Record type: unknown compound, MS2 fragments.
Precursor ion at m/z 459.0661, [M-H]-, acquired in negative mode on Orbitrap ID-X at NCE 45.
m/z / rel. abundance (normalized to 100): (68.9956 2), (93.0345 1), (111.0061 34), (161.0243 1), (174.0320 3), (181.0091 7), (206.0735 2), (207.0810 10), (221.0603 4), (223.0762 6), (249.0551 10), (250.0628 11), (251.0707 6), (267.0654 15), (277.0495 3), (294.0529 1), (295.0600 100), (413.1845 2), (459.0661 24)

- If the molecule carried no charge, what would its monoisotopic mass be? 460.0745
- Assign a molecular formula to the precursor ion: C21H13F6O5-
- Which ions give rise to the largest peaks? 181.0091 C4H3F6O-, 111.0061 C3H2F3O-
- Which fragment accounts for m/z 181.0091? C4H3F6O-
- Neutral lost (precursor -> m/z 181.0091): C17H10O4
- Candidate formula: C21H14F6O5
- How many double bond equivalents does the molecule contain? 12
- Which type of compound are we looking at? Coumarins and derivatives / Hydroxycoumarins
- Which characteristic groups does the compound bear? ester, phenol, benzene ring, trifluoromethyl
- Elucidated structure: CC(OC(=O)c1ccc(Cc2c(O)c3ccccc3oc2=O)cc1)(C(F)(F)F)C(F)(F)F
- Assigned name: Tecarfarin
